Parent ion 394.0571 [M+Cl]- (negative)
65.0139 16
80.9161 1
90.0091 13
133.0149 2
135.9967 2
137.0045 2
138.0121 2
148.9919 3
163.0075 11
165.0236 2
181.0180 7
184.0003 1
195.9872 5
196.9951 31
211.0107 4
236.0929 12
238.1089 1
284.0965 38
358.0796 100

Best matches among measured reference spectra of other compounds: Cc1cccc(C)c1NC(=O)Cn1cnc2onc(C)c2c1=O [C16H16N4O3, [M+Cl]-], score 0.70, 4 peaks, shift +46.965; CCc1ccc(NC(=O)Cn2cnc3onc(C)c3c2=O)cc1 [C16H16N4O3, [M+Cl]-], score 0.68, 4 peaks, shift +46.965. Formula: C16H17N5OS2. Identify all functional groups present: amide; nitrile; thioether; benzene ring; pyrimidine. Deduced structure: CSc1nc(N)nc(SCC(=O)Nc2c(C)cccc2C)c1C#N. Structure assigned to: 2-{[2-amino-5-cyano-6-(methylsulfanyl)-4-pyrimidinyl]sulfanyl}-N-(2,6-dimethylphenyl)acetamide. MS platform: Orbitrap ID-X. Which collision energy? NCE 15/20/60 merged.
